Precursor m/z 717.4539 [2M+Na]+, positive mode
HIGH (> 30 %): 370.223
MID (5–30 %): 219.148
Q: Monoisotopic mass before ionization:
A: 347.2321
Q: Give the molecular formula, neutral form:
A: C18H29N5O2
Q: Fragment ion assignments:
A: 219.148 C11H20N2NaO+
Q: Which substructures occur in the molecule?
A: amide; urea; piperazine; pyrazole
Q: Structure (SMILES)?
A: CC(=O)N1CCN(C(=O)Nc2ccn(C(C)C)n2)CC12CCCCC2
Q: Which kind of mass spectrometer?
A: Bruker timsTOF Pro 2
Q: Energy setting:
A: 60 eV
Q: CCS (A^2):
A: 264.0
